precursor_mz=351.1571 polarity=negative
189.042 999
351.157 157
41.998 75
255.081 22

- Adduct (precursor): [M-H]-
- Anyone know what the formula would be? C18H20N6O2
- Rings/DBs: 12
- Substructures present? urea; pyridine; piperidine; furan
- Propose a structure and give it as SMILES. O=C(NCc1nc(-c2ccco2)n[nH]1)N1CCC(c2ccccn2)CC1
- Instrument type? Orbitrap ID-X
- Collision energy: 20% (normalized)
